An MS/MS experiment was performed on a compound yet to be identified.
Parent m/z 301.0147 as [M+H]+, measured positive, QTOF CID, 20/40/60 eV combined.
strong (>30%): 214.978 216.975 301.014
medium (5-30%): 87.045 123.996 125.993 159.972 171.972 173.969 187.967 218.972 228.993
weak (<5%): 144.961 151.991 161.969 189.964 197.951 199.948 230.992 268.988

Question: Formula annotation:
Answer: C12H10Cl2N2O3
Question: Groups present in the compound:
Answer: ester; methoxy; benzene ring; pyrimidine; aryl chloride
Question: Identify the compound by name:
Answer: methyl 3-(6,8-dichloro-4-oxo-3,4-dihydroquinazolin-3-yl)propanoate
Question: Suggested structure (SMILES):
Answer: COC(=O)CCn1cnc2c(Cl)cc(Cl)cc2c1=O
